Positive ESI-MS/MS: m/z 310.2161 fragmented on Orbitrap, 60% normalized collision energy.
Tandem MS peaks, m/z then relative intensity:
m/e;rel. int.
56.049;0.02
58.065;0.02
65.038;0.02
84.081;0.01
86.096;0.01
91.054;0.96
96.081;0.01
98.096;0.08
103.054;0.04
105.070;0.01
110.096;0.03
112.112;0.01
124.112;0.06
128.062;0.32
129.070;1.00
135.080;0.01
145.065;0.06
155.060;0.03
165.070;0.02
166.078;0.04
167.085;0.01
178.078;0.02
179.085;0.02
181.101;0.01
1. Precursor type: [M+H]+
2. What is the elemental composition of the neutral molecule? C21H27NO
3. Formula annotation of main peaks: 129.070 C10H9+; 128.062 C10H8+; 91.054 C7H7+
4. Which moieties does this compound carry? alcohol; tertiary amine; benzene ring; piperidine
5. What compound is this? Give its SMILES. OC(CCCN1CCCCC1)(c1ccccc1)c1ccccc1
6. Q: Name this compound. Diphenidol
